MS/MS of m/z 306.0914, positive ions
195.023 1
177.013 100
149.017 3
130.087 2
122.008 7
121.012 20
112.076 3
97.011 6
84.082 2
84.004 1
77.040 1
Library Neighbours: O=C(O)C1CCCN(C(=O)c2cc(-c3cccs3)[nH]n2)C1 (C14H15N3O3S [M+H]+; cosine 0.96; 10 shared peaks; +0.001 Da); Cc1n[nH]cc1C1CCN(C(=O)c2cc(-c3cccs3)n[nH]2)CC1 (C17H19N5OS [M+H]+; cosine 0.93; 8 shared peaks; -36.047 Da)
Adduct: [M+H]+
Formula: C14H15N3O3S
Fragments: 177.013 C8H5N2OS+, 149.017 C7H5N2S+, 112.076 C6H10NO+
Groups: carboxylic acid, amide, piperidine, thiophene, pyrazole
Smiles: O=C(O)C1CCN(C(=O)c2cc(-c3cccs3)[nH]n2)CC1
Instrument: Bruker timsTOF Pro 2
Collision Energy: 40 eV
Ccs: 171.3
